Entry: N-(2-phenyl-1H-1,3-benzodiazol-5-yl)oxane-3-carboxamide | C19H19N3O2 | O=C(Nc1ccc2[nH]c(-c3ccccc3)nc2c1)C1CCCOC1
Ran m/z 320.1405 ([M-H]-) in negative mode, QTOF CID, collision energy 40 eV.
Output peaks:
207.080	999
320.140	963	C19H18N3O2-
208.087	502	C13H10N3-
234.067	122	C14H8N3O-
220.087	70	C14H10N3-
290.130	35	C18H16N3O-
218.072	28	C14H8N3-
302.129	27	C19H16N3O-
Collision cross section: 183.8
